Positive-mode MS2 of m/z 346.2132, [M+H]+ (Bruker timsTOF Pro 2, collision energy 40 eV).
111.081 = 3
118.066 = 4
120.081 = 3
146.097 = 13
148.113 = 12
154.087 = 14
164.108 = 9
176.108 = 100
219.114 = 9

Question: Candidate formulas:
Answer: C19H27N3O3 (+2.0 ppm), C9H25F2N9O3 (+3.1 ppm), C14H28ClN7O (+4.5 ppm), C19H27F4N (-5.9 ppm), C17H26F3N3O (+9.1 ppm); 27 CHNOPSFCl formulas within 10 ppm
Question: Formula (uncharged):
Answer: C19H27N3O3
Question: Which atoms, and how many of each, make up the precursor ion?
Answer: C19H28N3O3+
Question: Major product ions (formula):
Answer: 176.108 C11H14NO+; 154.087 C8H12NO2+; 146.097 C10H12N+
Question: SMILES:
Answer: O=C(NCc1ccccc1N1CCOCC1)N1CCC2(CCOC2)C1
